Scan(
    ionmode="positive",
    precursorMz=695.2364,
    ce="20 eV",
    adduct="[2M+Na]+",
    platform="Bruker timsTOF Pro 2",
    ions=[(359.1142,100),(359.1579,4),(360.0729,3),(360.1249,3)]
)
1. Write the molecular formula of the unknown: C17H21ClN2O3
2. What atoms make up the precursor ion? C34H42Cl2N4NaO6+
